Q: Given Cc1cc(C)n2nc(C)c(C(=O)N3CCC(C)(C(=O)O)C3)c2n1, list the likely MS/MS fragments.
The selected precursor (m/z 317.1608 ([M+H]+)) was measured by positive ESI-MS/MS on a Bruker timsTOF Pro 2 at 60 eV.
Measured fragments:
peak_mz: 188.0826 | intensity: 100 | assignment: C10H10N3O+ / peak_mz: 133.0768 | intensity: 56 / peak_mz: 160.0877 | intensity: 31 | assignment: C9H10N3+ / peak_mz: 107.0614 | intensity: 29 / peak_mz: 134.0741 | intensity: 14 / peak_mz: 93.0451 | intensity: 10 / peak_mz: 92.0501 | intensity: 6 | assignment: C6H6N+ / peak_mz: 119.0612 | intensity: 5 / peak_mz: 173.0591 | intensity: 5 / peak_mz: 120.0573 | intensity: 3 / peak_mz: 144.0564 | intensity: 3 | assignment: C8H6N3+ / peak_mz: 80.0499 | intensity: 3 | assignment: C5H6N+
CCS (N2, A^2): 173.3
